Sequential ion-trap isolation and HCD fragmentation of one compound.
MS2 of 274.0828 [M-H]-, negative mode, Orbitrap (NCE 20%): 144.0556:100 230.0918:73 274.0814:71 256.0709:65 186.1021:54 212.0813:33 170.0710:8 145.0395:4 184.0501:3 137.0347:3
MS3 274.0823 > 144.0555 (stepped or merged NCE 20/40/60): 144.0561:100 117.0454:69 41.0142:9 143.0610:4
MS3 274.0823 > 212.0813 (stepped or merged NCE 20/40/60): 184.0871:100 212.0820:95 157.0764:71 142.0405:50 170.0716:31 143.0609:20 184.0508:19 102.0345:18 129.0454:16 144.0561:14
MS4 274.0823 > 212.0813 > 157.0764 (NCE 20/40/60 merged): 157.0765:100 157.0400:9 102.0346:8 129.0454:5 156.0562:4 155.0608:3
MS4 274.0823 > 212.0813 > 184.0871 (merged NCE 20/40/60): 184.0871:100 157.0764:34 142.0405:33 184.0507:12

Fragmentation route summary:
C13H12N3O4- -(CH2O3)-> C12H10N3O- -(C2HNO)-> C10H9N2-
C13H12N3O4- -(CH2O3)-> C12H10N3O- -(CO)-> C11H10N3-
Formula	C13H13N3O4
Smiles	O=C(O)CCC(Nc1ncnc2ccccc12)C(=O)O
